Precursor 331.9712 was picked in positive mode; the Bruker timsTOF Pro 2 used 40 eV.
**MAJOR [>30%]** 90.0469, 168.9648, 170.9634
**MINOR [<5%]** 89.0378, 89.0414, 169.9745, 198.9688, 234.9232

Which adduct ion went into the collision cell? [M+H]+
What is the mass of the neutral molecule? 330.9626
Give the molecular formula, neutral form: C10H10BrN3O3S
Output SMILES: Cc1ccc(Br)cc1S(=O)(=O)Nc1nonc1C
Library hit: 5-bromo-2-methyl-N-(4-methyl-1,2,5-oxadiazol-3-yl)benzene-1-sulfonamide
